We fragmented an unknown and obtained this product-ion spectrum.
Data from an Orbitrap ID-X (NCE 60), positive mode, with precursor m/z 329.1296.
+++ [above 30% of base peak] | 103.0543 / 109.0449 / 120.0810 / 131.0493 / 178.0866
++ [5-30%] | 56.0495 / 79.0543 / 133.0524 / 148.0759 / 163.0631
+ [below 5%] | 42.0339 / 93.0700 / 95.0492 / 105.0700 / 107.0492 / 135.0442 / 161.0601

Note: [M+H-H2O]+ assumed; M = 329.1296 + 17.0033 = 346.1329 Da.
formula_candidates=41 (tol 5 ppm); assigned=C18H19FN2O4; error=0.0 ppm; rdbe=10
Top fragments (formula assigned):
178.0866 C10H12NO2+, loss of C8H6FNO
131.0493 C9H7O+, loss of C9H11FN2O2
120.0810 C8H10N+, loss of C10H8FNO3
109.0449 C7H6F+, loss of C11H12N2O3; fluorobenzyl
103.0543 C8H7+, loss of C10H11FN2O3
ID: CC(O)(CNC(=O)NCc1ccc(F)cc1)c1ccc2c(c1)OCO2  FORMULA: C18H19FN2O4
